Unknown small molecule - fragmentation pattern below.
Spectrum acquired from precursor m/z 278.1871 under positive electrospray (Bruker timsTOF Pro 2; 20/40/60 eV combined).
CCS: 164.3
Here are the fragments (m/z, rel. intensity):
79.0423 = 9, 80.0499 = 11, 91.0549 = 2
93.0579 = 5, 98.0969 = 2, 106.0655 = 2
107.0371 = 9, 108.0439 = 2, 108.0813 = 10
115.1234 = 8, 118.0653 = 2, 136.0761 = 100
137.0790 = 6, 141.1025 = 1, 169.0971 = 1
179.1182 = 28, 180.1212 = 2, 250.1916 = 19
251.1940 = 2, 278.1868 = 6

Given [M+H]+, one obtains M = 278.1871 - 1.0073 = 277.1798 Da.
Q: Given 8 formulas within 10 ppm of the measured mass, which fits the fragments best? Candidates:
C15H23N3O2 +2.9 ppm, 94%
C10H24ClN7 +6.0 ppm, 67%
C8H20FN9O +8.4 ppm, 47%
m/z 250.1916 -> C14H24N3O+ (from C15H23N3O2); no match within C10H24ClN7.
Fragment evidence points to C15H23N3O2; deviation +2.9 ppm, 6 rings plus double bonds.
Formulas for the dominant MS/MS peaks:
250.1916 C14H24N3O+, loss of carbon monoxide (CO)
179.1182 C10H15N2O+, loss of C5H9NO
136.0761 C8H10NO+, loss of C7H14N2O
108.0813 C7H10N+, loss of C8H14N2O2
80.0499 C5H6N+, loss of C10H18N2O2
Possible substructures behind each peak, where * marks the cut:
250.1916 *NCCN(C(=O)c1cc[nH]c1CCC)C(*)C(C)C
179.1182 *CCN(*)C(=O)c1cc[nH]c1CCC
136.0761 *C(=O)c1cc[nH]c1CCC
108.0813 *c1cc[nH]c1CCC
Formula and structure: C15H23N3O2; CCCc1[nH]ccc1C(=O)N1CCNC(=O)C1C(C)C
